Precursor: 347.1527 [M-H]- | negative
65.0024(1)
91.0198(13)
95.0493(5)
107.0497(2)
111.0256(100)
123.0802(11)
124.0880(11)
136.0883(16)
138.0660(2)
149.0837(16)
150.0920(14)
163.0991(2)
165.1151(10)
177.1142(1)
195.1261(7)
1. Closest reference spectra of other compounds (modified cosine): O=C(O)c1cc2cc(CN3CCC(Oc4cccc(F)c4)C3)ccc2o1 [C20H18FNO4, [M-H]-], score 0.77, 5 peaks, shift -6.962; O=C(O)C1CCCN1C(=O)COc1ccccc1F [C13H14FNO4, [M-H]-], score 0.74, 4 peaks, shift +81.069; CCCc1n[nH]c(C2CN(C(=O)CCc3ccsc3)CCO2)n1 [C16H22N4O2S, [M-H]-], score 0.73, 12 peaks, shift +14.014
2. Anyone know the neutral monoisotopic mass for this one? 348.1598
3. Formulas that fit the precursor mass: C16H29Cl2F3 (+0.4 ppm), C17H21FN4O3 (+0.6 ppm), C12H27F3N4S2 (-8.5 ppm), C12H19F3N8O (-9.8 ppm); 58 CHNOPSFCl formulas within 10 ppm
4. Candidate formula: C17H21FN4O3
5. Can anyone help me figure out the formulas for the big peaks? 150.0920 C9H12NO-; 149.0837 C7H9N4-; 136.0883 C7H10N3-; 124.0880 C6H10N3-; 111.0256 C6H4FO-
6. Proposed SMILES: CCCc1n[nH]c(C2CN(C(=O)COc3ccccc3F)CCO2)n1
7. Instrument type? Bruker timsTOF Pro 2
8. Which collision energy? 60 eV
9. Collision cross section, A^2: 181.3
